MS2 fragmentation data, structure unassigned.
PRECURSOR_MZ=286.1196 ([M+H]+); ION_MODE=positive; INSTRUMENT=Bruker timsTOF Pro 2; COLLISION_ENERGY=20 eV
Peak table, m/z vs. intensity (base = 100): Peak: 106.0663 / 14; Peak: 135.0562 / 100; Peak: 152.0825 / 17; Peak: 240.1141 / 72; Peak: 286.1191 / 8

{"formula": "C15H15N3O3", "smiles": "O=C(NC(C(=O)O)c1ccccc1)c1n[nH]c2c1CCC2"}
